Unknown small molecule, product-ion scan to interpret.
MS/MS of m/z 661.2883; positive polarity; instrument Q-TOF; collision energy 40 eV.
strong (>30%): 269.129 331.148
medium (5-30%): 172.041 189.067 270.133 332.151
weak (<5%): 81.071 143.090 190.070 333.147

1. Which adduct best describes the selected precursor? [2M+H]+
2. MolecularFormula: C18H22N2O2S
3. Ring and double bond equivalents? 9
4. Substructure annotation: amide; thioether; benzene ring; pyridine
5. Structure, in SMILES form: CCSC1CCCC(NC(=O)c2cc3ccccc3c(=O)[nH]2)C1
